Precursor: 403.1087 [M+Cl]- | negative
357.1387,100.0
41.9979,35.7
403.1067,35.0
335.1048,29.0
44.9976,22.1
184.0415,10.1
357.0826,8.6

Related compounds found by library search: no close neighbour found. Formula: C17H24N2O5S. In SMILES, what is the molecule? COC(=O)C(CCSC)NC(=O)CCNC(=O)c1cccc(OC)c1. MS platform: Orbitrap ID-X. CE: merged NCE 15/20/60.
